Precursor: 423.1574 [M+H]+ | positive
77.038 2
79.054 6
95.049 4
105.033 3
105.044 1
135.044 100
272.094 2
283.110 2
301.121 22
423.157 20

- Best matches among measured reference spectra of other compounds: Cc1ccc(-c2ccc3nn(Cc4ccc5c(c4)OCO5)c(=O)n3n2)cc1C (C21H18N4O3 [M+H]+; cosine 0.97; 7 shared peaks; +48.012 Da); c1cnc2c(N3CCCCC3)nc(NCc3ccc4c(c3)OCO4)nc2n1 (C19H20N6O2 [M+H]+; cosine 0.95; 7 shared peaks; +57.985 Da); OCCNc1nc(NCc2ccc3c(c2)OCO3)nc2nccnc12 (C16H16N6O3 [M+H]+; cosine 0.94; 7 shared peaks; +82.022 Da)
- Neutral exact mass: 422.1503
- State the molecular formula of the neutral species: C21H19FN6O3
- What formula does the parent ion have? C21H20FN6O3+
- Deduced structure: OCCNc1nc(NCc2ccc3c(c2)OCO3)nc2c1cnn2-c1ccc(F)cc1
- Instrument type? Orbitrap ID-X
- Collision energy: stepped or merged NCE 20/30/60
